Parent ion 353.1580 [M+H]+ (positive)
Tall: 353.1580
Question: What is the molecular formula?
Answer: C17H19F3N4O
Question: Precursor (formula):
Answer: C17H20F3N4O+
Question: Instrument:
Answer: Orbitrap ID-X
Question: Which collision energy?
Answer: 20% (normalized)
